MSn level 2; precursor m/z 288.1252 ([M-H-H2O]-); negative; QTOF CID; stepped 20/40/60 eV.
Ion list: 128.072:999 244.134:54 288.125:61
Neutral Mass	307.1420
Formula	C16H21NO5
Fragments	244.134 C15H18NO2-, 128.072 C6H10NO2-
Smiles	COc1ccccc1OCCC(=O)N1CCCC(C(=O)O)C1
